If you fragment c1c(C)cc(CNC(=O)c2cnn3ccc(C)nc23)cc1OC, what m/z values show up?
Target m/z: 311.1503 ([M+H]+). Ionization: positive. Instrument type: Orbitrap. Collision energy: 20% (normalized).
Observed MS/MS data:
+++ above 30% of base peak: 178.0610 160.0504 [C8H6N3O+] 135.0803 [C9H11O+]
++ 5-30%: 311.1501 [C17H19N4O2+]
+ below 5%: 268.1443
